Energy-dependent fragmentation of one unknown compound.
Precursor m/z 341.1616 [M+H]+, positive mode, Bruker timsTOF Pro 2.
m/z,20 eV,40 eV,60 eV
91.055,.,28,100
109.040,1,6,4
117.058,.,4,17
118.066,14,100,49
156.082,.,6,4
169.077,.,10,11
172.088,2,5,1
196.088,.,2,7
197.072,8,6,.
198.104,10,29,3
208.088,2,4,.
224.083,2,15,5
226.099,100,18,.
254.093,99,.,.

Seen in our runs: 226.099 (C13H12N3O+) tops the low-energy scan, 91.055 (C7H7+) tops the high-energy scan.
Major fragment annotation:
254.093 C14H12N3O2+; 226.099 C13H12N3O+; 224.083 C13H10N3O+; 198.104 C12H12N3+; 118.066 C8H8N+; 117.058 C8H7N+; 91.055 C7H7+
Molecular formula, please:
C18H20N4O3
Please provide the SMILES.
c1ccc(NCc2nc(-c3ccoc3)no2)c(CN2CCOCC2)c1
